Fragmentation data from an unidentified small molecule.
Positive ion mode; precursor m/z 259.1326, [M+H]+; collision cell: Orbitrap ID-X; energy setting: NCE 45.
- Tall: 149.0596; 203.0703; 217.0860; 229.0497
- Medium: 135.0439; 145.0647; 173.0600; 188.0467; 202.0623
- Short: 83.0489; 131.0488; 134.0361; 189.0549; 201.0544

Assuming [M+H]+, subtracting the adduct gives 259.1326 - 1.0073 = 258.1253 Da for the neutral.
5 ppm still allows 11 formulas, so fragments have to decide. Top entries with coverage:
C14H20F2S -0.2 ppm, 47%
C16H18O3 -1.0 ppm, 88%
C7H20FN4O3P -1.5 ppm, 82%
C8H20ClFN4O2 -2.2 ppm, 52%
Consensus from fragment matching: C16H18O3 (-1.0 ppm error, RDBE 8).
Fragment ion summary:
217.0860 C13H13O3+, loss of C3H6
189.0549 C11H9O3+, loss of C5H10
188.0467 C11H8O3+, loss of C5H11
173.0600 C11H9O2+, loss of C5H10O
149.0596 C9H9O2+, loss of C7H10O
145.0647 C10H9O+, loss of C6H10O2
Fragment-to-structure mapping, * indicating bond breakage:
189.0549 *c1c(OC)oc2cccc(C)c2c1=O
188.0467 *c1c(OC)oc2cccc(C)c2c1=O
The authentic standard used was 2-Methoxy-5-methyl-3-(2-methylbut-3-en-2-yl)chromen-4-one, C16H18O3, SMILES C=CC(C)(C)c1c(OC)oc2cccc(C)c2c1=O.
